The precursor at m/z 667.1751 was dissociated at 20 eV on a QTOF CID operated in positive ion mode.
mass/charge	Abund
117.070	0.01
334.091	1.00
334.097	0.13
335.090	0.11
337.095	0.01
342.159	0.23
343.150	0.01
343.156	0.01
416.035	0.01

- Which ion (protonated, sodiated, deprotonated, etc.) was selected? [2M+H]+
- So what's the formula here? C17H16FNO3S
- PRECURSOR_FORMULA: C34H33F2N2O6S2+
- Annotated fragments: 334.091 C17H17FNO3S+
- Give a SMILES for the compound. CS(=O)(=O)c1ccc(F)c(C(=O)NCC2Cc3ccccc32)c1
